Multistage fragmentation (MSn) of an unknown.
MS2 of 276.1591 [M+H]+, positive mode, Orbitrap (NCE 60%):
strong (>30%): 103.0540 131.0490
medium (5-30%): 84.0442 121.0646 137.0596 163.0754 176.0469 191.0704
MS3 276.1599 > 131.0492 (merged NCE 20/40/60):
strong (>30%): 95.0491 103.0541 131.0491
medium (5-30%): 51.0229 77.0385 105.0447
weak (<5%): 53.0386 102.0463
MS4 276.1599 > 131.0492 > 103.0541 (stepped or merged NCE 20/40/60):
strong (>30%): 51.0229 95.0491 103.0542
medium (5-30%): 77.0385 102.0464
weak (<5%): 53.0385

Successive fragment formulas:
C16H22NO3+ -(C7H15NO2)-> C9H7O+ -(CO)-> C8H7+
Formula: C16H21NO3
Class: Pyrrolidines / Phenylpyrrolidines
Name: Rolipram
Smiles: COc1ccc(C2CNC(=O)C2)cc1OC1CCCC1
